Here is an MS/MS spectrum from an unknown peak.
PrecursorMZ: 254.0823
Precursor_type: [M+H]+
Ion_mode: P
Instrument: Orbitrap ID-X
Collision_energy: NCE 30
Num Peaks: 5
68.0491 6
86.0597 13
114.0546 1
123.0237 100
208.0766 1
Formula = C12H12FNO4
Smiles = O=C(O)C1CC(O)CN1C(=O)c1ccc(F)cc1
